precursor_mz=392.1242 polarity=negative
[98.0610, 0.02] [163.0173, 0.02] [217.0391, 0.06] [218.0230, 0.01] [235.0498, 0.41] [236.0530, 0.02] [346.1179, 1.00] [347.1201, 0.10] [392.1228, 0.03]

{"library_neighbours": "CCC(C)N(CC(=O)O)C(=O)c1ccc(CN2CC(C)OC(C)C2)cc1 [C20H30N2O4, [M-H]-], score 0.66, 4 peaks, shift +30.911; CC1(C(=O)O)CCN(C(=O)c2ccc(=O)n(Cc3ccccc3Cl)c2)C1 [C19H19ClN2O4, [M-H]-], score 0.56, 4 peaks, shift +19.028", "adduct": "[M+HCOO]-", "formula": "C15H17F4N3O2", "neutral_losses": "CH2O2 (formic acid from the adduct) to 346.1179", "smiles": "NC(=O)C1CCCN(C(=O)CNc2ccc(F)c(C(F)(F)F)c2)C1", "name": "1-(2-{[4-fluoro-3-(trifluoromethyl)phenyl]amino}acetyl)piperidine-3-carboxamide", "instrument": "Bruker timsTOF Pro 2", "collision_energy": "stepped 20/40/60 eV", "ccs": "181.3"}
